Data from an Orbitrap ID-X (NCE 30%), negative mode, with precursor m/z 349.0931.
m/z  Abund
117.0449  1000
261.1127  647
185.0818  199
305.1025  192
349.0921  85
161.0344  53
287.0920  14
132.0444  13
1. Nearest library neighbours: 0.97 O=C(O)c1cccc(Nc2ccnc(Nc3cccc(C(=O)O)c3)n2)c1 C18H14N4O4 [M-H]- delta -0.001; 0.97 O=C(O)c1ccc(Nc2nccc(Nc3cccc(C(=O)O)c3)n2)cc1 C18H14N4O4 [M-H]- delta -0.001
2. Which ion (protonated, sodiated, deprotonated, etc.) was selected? [M-H]-
3. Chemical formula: C18H14N4O4
4. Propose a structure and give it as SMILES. O=C(O)c1ccc(Nc2ccnc(Nc3cccc(C(=O)O)c3)n2)cc1
